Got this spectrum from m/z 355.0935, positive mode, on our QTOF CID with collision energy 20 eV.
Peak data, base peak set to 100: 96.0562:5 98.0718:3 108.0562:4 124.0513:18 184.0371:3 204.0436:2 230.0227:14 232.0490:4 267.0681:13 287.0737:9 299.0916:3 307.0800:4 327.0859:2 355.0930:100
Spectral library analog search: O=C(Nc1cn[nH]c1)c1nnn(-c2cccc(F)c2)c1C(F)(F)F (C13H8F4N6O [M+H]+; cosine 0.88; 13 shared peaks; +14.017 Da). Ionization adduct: [M+H]+. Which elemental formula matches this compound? C14H10F4N6O. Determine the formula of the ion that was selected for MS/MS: C14H11F4N6O+. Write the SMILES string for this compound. Cn1cc(NC(=O)c2nnn(-c3ccc(F)cc3)c2C(F)(F)F)cn1. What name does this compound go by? 1-(4-fluorophenyl)-N-(1-methyl-1H-pyrazol-4-yl)-5-(trifluoromethyl)-1H-1,2,3-triazole-4-carboxamide.
